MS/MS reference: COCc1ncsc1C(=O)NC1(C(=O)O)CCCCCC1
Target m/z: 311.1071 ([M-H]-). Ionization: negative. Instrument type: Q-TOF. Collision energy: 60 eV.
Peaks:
	68.979 (0.45) = C3HS-
	70.995 (0.75)
	98.006 (0.11) = C4H4NS-
	101.006 (1.00)
	128.017 (0.03) = C5H6NOS-
